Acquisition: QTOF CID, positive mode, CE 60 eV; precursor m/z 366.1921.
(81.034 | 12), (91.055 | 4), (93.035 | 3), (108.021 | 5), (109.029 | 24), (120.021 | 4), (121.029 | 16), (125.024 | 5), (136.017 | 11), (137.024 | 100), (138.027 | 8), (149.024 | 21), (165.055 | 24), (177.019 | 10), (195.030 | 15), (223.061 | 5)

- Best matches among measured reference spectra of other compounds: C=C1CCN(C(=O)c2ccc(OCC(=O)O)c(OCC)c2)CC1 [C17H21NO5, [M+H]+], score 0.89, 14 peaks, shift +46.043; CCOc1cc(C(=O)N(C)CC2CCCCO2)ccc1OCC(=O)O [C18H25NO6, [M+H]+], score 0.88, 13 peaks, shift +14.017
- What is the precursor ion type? [M+H]+
- Candidate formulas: C15H24ClN9 (+1.4 ppm), C19H27NO6 (+2.7 ppm), C14H28ClN5O4 (+5.0 ppm), C16H31NO6S (-6.5 ppm); 39 CHNOPSFCl formulas within 10 ppm
- Top-ranked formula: C19H27NO6
- Peak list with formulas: 165.055 C9H9O3+, 149.024 C8H5O3+, 137.024 C7H5O3+, 121.029 C7H5O2+, 109.029 C6H5O2+
- Candidate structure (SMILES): CCOc1cc(C(=O)N2CCOCC2CC(C)C)ccc1OCC(=O)O
